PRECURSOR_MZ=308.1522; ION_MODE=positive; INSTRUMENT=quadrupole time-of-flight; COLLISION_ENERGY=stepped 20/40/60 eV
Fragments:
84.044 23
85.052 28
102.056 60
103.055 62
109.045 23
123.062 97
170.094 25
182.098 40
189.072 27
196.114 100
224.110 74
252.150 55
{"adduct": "[M+H]+", "formula": "C14H18FN5O2", "smiles": "Cc1nnnn1C(Cc1ccc(F)cc1)C(=O)NCCCO"}
